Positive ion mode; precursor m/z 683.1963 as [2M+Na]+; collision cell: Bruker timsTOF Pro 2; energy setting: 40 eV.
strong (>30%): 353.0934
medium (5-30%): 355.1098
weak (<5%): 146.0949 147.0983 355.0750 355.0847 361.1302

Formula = C17H18N2O3S
Smiles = O=C(O)C1CC2CCCCC2N1C(=O)c1ccc2ncsc2c1
Name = 1-(1,3-benzothiazole-6-carbonyl)-octahydro-1H-indole-2-carboxylic acid
